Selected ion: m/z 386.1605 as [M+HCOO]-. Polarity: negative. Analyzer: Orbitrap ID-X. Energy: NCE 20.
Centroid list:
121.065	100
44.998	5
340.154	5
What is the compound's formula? C20H23NO4. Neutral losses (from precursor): CH2O2 (formic acid from the adduct) to 340.154. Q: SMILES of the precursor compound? c1(OCCCC(=O)Nc2cccc(C(=O)OC)c2)ccc(C)cc1C.
